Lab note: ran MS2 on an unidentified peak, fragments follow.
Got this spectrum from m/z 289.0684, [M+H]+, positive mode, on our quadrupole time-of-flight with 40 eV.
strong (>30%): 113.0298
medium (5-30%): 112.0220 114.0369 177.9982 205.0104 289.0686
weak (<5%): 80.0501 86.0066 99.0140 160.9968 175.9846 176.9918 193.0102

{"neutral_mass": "288.0602", "formula": "C11H16N2O3S2", "name": "2-[(2-ethyl-1,3-thiazol-5-yl)sulfonyl]-6-oxa-2-azaspiro[3.4]octane", "smiles": "CCc1ncc(S(=O)(=O)N2CC3(CCOC3)C2)s1"}
